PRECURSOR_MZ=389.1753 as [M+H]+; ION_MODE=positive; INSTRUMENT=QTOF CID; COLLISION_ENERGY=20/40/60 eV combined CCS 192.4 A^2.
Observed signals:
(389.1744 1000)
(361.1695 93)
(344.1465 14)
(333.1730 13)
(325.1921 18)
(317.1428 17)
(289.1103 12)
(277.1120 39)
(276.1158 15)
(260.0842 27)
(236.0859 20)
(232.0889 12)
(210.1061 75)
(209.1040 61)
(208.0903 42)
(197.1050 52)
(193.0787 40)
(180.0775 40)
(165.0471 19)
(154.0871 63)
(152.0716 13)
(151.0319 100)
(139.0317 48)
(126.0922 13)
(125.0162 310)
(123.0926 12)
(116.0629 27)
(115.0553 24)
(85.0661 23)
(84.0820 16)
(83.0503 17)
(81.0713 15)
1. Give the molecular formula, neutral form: C20H25ClN4O2
2. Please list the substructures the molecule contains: amide, benzene ring, pyrrolidine, aryl chloride
3. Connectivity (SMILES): CC1(Cc2ccccc2Cl)CCCN1C(=O)c1cn(C2CCOCC2)nn1
